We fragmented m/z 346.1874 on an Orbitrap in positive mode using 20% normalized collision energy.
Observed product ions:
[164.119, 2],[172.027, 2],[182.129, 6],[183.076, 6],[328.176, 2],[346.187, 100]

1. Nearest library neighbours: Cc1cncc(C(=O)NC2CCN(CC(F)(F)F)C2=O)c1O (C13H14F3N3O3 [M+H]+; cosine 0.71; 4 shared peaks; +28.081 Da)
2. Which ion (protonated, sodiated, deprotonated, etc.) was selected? [M+H]+
3. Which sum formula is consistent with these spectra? C17H23N5O3
4. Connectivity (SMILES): Cc1nn(C)c(=O)c(C(=O)Nc2cc(C3CCCOC3)nn2C)c1C
